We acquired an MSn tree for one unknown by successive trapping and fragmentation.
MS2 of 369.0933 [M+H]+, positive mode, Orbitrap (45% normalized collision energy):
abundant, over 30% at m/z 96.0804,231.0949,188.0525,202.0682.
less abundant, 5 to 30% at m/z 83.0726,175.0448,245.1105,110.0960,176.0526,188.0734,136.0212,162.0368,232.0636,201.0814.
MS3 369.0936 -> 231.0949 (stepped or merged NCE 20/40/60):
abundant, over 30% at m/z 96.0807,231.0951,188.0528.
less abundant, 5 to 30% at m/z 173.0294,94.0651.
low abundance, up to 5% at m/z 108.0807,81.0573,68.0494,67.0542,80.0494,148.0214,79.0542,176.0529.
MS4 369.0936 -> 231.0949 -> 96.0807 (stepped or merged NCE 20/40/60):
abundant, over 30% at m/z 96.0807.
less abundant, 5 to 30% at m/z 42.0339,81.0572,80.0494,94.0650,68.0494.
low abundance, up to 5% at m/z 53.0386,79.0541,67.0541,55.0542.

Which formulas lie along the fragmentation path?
C16H21N2O4S2+ -(C3H6O4S)-> C13H15N2S+ -(C7H5NS)-> C6H10N+
formula	C16H20N2O4S2
smiles	C1CC(c2nc3ccccc3s2)CCN1CCS(=O)(=O)CC(=O)O
